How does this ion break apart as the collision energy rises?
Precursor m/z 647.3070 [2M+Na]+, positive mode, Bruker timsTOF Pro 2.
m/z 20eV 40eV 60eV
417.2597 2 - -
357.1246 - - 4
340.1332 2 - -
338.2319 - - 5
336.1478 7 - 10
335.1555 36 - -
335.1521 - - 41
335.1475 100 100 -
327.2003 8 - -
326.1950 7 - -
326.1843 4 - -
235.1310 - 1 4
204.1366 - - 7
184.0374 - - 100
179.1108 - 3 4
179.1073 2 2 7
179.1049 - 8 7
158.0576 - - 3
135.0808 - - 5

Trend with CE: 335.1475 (C17H20N4NaO2+) dominant early, 184.0374 (C9H7NNaO2+) dominant late.
fragments	335.1475 C17H20N4NaO2+; 184.0374 C9H7NNaO2+
formula	C17H20N4O2
smiles	O=C(c1ccc(C2CC2)nc1O)N1CCCC(c2ccn[nH]2)C1
